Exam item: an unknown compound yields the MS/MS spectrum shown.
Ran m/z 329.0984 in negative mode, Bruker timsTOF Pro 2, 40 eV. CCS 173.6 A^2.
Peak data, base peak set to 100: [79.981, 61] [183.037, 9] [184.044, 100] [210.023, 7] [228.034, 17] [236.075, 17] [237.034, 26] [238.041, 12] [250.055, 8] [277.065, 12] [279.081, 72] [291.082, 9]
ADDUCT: [M-H]-
FORMULA: C14H19FN2O4S
SMILES: Cc1cc(S(N)(=O)=O)cc(C(=O)N2CC(F)CC2CO)c1C
